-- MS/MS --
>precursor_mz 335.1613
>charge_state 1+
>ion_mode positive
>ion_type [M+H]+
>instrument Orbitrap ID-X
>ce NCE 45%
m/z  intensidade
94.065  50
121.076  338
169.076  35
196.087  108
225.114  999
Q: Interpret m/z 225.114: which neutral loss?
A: C5H6N2O
Q: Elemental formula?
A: C18H18N6O
Q: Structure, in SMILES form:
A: c1cncc(-c2nc3c(c(NCc4nc(C5CC5)no4)n2)CCC3)c1
